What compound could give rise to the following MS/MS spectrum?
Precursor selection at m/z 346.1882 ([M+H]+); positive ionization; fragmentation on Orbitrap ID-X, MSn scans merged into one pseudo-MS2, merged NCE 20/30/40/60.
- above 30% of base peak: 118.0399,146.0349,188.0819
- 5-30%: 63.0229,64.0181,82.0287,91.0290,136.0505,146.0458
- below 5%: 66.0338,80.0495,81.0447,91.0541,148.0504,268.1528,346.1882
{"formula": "C17H23N5O3", "smiles": "C(=O)(COC)N1CCN(C(=O)c2cnc3c(cnn3C(C)C)c2)CC1"}
